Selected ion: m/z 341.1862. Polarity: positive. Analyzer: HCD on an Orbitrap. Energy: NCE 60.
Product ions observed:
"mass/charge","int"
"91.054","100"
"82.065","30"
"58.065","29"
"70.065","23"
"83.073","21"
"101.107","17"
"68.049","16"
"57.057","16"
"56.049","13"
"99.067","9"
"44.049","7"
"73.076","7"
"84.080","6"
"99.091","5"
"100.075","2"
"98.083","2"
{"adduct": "[M+H]+", "formula": "C20H24N2O3", "smiles": "O=C(COc1ccc(OCc2ccccc2)cc1)N1CCCNCC1"}
